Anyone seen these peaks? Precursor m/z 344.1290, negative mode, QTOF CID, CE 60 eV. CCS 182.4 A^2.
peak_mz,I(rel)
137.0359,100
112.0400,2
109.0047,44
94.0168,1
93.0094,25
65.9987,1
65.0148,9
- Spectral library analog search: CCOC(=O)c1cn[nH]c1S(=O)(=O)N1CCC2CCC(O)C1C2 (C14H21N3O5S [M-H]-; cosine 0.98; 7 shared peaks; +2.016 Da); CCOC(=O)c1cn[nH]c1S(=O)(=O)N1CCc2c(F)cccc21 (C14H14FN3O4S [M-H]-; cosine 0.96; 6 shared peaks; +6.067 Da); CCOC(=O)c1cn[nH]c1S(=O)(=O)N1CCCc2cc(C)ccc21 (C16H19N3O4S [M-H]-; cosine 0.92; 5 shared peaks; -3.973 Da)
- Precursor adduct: [M-H]-
- Neutral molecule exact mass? 345.1358
- Give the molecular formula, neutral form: C14H23N3O5S
- Major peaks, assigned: 137.0359 C6H5N2O2-, 109.0047 C4HN2O2-, 93.0094 C4HN2O-, 65.0148 C3HN2-
- Proposed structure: CCOC(=O)c1cn[nH]c1S(=O)(=O)N1CCOC(C(C)(C)C)C1
